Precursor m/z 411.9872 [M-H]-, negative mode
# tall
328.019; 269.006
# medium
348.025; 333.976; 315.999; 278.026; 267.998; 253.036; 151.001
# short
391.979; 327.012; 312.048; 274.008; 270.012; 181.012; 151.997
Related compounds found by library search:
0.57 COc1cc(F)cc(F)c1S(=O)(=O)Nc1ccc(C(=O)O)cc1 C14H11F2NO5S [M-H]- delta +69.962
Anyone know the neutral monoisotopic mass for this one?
412.9959
So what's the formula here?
C17H13ClFNO4S2
Output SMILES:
COC(=O)c1sc2cccc(F)c2c1S(=O)(=O)Nc1ccc(C)c(Cl)c1
Instrument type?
Orbitrap ID-X
CE:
30% (normalized)
